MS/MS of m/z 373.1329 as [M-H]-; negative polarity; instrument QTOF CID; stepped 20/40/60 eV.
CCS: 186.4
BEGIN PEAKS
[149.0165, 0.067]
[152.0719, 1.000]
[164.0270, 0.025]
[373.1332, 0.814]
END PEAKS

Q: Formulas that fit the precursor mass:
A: C13H22F4N4O2S (+0.6 ppm), C20H23ClN2O3 (+1.2 ppm), C18H22N4O3S (-2.9 ppm), C14H18N10OS (+4.3 ppm), C26H18N2O (-4.6 ppm); 106 CHNOPSFCl formulas within 10 ppm
Q: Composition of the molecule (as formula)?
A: C20H23ClN2O3
Q: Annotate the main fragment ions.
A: 152.0719 C8H10NO2-, 149.0165 C9H6Cl-
Q: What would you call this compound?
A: N-(5-chloro-2,3-dihydro-1H-inden-1-yl)-2-(1,3-dioxo-octahydro-1H-isoindol-2-yl)propanamide
Q: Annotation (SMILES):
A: CC(C(=O)NC1CCc2cc(Cl)ccc21)N1C(=O)C2CCCCC2C1=O
